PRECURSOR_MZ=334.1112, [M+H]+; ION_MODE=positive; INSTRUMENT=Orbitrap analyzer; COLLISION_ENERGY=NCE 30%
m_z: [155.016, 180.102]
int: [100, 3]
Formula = C17H19NO4S
Groups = carboxylic acid; tertiary amine; benzene ring; thiophene
Smiles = Cc1sc(C(=O)O)cc1CN(C)CC1COc2ccccc2O1
